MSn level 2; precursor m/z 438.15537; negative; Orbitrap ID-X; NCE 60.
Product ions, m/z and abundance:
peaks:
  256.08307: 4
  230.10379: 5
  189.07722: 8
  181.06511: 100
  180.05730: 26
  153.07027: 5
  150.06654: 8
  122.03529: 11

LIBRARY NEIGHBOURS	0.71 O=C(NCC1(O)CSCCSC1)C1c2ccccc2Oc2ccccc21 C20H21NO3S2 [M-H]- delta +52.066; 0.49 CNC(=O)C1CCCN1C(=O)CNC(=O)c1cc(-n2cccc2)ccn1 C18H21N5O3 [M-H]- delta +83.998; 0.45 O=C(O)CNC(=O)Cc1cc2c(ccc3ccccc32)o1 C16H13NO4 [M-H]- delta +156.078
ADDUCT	[M-H]-
NEUTRAL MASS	439.1644
FORMULA	C25H21N5O3
FRAGMENTS	230.10379 C11H12N5O-, 189.07722 C9H9N4O-, 181.06511 C13H9O-, 153.07027 C12H9-, 122.03529 C5H4N3O-
SMILES	n1c(C)cc(NC(=O)C2c3ccccc3Oc3ccccc32)n1-c1nc(=O)c2c([nH]1)CCC2
